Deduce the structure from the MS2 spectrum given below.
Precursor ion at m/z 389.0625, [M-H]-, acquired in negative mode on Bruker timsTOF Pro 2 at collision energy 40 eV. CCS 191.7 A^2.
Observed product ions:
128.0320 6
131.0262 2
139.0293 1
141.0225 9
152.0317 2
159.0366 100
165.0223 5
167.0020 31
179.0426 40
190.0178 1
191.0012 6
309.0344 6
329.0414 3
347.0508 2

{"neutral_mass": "390.0695", "precursor_ion": "C18H12ClF2N4O2-", "fragments": "329.0414 C16H8ClF2N4-; 309.0344 C16H7ClFN4-; 191.0012 C9H4ClN2O-; 179.0426 C9H5F2N2-; 167.0020 C7H4ClN2O-; 165.0223 C8H6ClN2-; 159.0366 C9H4FN2-; 141.0225 C6H6ClN2-", "formula": "C18H13ClF2N4O2", "rdbe": "13", "smiles": "c1(NC(=O)c2cnn(-c3ccc(F)cc3F)c2)cc(Cl)ccc1NC(C)=O", "name": "N-(5-chloro-2-acetamidophenyl)-1-(2,4-difluorophenyl)-1H-pyrazole-4-carboxamide"}
